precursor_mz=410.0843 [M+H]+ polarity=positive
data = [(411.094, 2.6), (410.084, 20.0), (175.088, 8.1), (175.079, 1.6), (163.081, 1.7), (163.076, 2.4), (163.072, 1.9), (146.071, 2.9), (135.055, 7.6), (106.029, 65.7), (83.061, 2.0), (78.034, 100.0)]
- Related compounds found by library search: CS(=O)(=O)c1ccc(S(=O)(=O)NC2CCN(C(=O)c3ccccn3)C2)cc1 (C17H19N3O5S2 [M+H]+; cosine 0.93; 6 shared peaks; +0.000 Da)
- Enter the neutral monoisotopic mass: 409.0766
- Chemical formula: C17H19N3O5S2
- For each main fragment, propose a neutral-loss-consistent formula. 175.088 C10H11N2O+, 135.055 C7H7N2O+, 106.029 C6H4NO+, 78.034 C5H4N+
- Structure, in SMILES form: CS(=O)(=O)c1cccc(S(=O)(=O)NC2CCN(C(=O)c3ccccn3)C2)c1
- Instrument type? Bruker timsTOF Pro 2
- Energy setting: 40 eV
- Collision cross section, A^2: 183.1
